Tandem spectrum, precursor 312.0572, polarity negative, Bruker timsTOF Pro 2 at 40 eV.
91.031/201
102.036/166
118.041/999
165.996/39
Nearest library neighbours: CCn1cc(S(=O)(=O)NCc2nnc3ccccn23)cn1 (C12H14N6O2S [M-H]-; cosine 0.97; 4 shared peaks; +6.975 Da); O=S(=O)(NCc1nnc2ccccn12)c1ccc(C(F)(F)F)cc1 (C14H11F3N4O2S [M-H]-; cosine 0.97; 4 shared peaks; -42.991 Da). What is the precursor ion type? [M-H]-. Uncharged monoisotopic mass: 313.0633. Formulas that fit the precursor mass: C11H18ClFNO4P (-0.4 ppm), C14H11N5O2S (+3.6 ppm), C15H12N3O3P (+9.1 ppm); 65 CHNOPSFCl formulas within 10 ppm. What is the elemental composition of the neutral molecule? C14H11N5O2S. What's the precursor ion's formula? C14H10N5O2S-. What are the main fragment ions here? 165.996 C7H4NO2S-, 118.041 C6H4N3-, 102.036 C7H4N-. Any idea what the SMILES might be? N#Cc1ccc(S(=O)(=O)NCc2nnc3ccccn23)cc1.
